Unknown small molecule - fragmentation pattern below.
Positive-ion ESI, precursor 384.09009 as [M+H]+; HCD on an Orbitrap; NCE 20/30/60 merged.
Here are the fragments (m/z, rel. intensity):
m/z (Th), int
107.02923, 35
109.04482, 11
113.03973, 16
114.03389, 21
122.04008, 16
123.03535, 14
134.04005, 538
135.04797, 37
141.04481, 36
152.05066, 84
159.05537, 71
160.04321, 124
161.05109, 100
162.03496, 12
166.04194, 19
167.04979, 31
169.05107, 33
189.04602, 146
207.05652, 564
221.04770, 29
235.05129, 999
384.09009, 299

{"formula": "C20H15ClFN3O2", "smiles": "O=C(c1nn(-c2ccc(F)cc2)ccc1=O)N1CCCc2cc(Cl)ccc21"}
